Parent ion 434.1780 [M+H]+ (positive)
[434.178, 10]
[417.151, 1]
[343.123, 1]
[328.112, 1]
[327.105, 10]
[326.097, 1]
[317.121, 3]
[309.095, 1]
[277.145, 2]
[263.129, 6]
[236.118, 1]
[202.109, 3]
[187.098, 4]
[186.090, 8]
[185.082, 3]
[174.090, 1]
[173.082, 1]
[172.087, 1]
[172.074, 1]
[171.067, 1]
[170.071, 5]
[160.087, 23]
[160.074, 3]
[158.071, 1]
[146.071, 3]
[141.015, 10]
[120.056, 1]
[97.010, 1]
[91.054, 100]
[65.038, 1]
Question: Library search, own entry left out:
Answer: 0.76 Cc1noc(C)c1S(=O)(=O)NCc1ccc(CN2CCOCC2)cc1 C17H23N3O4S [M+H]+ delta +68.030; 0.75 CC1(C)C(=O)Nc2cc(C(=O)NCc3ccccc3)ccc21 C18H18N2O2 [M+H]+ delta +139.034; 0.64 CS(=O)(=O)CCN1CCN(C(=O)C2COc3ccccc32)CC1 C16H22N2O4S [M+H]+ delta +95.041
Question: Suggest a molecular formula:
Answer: C24H21F2N5O
Question: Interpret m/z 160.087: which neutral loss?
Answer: C15H12F2N2O
Question: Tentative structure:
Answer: c1ccnc2c1NC1(CCN(C(=O)c3cc(F)ccc3F)C1)C(NCc1ccccc1)=N2
Question: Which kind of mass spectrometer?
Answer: Orbitrap ID-X
Question: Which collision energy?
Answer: NCE 45
